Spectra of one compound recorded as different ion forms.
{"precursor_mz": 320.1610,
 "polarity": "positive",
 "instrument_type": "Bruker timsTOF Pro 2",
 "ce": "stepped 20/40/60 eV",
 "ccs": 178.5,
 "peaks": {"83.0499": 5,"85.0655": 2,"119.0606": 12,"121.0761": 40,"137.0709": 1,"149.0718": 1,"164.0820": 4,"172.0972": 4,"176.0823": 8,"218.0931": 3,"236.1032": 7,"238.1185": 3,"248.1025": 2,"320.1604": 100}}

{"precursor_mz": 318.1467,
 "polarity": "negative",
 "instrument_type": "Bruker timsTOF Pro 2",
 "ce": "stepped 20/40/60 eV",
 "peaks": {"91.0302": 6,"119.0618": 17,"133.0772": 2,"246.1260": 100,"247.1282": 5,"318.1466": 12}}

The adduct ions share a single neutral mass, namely 319.1537 from 320.1610 as [M+H]+; 319.1540 from 318.1467 as [M-H]-.
Elemental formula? C16H21N3O4. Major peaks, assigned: from the [M-H]- precursor, 246.1260 C13H16N3O2-; 119.0618 C7H7N2-; 91.0302 C5H3N2-. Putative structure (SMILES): O=C(O)CCN(C(=O)c1ccnc(C2CC2)n1)C1CCOCC1.
